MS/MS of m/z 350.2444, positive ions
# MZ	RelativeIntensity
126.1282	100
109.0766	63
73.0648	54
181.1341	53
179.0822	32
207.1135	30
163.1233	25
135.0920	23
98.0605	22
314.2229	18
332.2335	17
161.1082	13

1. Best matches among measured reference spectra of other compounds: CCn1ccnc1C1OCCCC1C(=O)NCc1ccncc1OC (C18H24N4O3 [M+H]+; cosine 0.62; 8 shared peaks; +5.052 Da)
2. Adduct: [M+H]+
3. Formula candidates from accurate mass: C19H31N3O3 (+1.7 ppm), C17H36NO4P (-3.1 ppm), C15H27N9O (+9.4 ppm); 17 CHNOPSFCl formulas within 10 ppm
4. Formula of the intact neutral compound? C19H31N3O3
5. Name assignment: rac-4-[(2R,3R)-2-(1-ethyl-1H-pyrazol-4-yl)oxane-3-carbonyl]-2,2,6,6-tetramethylmorpholine
6. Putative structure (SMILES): CCn1cc(C2OCCCC2C(=O)N2CC(C)(C)OC(C)(C)C2)cn1
7. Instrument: Bruker timsTOF Pro 2
8. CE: 40 eV
9. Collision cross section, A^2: 187.3
